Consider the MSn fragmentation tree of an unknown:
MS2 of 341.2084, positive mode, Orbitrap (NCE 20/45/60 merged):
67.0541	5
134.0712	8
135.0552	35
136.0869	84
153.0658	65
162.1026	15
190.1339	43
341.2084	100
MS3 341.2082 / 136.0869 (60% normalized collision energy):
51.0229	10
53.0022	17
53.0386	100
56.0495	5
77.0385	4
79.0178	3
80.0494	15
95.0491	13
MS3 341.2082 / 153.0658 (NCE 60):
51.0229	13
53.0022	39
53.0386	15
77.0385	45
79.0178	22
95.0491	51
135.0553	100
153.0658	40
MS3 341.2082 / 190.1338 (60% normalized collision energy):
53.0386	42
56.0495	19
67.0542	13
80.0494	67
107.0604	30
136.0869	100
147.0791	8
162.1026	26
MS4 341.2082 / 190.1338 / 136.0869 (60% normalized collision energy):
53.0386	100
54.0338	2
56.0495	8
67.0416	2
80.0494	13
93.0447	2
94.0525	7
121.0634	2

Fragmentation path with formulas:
C18H25N6O+, minus C11H15N3O gives C7H10N3+
C18H25N6O+, minus C7H9N3O gives C11H16N3+, minus C4H6 gives C7H10N3+
{"adduct": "[M+H]+", "formula": "C18H24N6O", "smiles": "CCc1cc(N2CCC(NC(=O)c3cc4n(n3)CCC4)CC2)ncn1"}
